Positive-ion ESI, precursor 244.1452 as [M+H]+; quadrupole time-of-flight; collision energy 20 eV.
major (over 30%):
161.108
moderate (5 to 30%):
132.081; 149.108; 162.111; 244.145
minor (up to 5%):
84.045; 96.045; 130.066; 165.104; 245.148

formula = C14H17N3O
smiles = Cc1cnc(CN2CCCC2c2cccnc2)o1
